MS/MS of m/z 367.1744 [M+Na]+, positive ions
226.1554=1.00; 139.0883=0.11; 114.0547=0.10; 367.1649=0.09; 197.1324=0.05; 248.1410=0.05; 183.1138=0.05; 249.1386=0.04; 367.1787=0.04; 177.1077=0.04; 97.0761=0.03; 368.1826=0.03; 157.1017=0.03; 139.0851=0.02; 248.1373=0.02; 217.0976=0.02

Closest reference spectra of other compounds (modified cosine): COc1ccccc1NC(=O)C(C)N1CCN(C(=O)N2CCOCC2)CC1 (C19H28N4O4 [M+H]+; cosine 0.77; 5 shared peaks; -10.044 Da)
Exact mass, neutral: 344.1848
Give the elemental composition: C18H24N4O3
Top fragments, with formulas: 226.1554 C11H20N3O2+; 139.0883 C7H11N2O+; 114.0547 C5H8NO2+; 97.0761 C5H9N2+
Q: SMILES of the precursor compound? CC(c1nc2ccccc2o1)N1CCN(C(=O)N2CCOCC2)CC1
MS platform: Bruker timsTOF Pro 2
Energy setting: 40 eV
Collision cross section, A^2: 188.2
